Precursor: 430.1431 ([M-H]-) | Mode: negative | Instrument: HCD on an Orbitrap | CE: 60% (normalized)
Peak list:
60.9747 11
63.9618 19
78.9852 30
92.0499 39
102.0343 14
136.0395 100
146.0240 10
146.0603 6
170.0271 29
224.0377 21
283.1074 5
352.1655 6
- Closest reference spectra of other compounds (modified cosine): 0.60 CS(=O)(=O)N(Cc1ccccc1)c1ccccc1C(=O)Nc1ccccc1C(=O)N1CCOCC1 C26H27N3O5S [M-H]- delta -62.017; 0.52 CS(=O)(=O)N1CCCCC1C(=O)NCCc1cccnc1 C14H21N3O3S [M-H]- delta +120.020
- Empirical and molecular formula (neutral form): C21H25N3O5S
- Precursor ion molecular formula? C21H24N3O5S-
- Main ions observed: 224.0377 C10H10NO3S-, 170.0271 C7H8NO2S-, 92.0499 C6H6N-, 78.9852 CH3O2S-, 63.9618 O2S-
- What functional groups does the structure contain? amide, aniline nitrogen, sulfonamide, benzene ring, morpholine
- Tentative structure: c1ccccc1N(C(C)C(=O)Nc1ccccc1C(=O)N1CCOCC1)S(C)(=O)=O
